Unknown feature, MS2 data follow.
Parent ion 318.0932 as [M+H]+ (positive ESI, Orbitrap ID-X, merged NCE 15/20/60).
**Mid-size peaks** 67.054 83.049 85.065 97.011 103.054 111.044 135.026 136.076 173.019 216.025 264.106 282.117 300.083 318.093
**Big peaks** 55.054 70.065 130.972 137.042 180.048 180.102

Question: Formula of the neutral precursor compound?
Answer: C14H20ClNO3S
Question: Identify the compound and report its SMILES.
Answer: O=C(NCCCCc1ccc(Cl)s1)C(O)C1(O)CCC1
